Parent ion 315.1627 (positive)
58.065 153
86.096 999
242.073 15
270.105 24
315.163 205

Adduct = [M+H]+
Candidate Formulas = C16H26O4S (+0.8 ppm), C19H23ClN2 (+1.4 ppm), C15H24FN2O2P (-1.7 ppm), C17H19FN4O (+3.6 ppm); 16 CHNOPSFCl formulas within 5 ppm
Formula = C19H23ClN2
Fragments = 86.096 C5H12N+, 58.065 C3H8N+
Diagnostic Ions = 58.065 = dimethyliminium
Groups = tertiary amine; aniline nitrogen; benzene ring; aryl chloride
Name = clomipramine
Smiles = CN(C)CCCN1c2ccccc2CCc2ccc(Cl)cc21
Instrument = Orbitrap ID-X
Collision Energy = 20% (normalized)
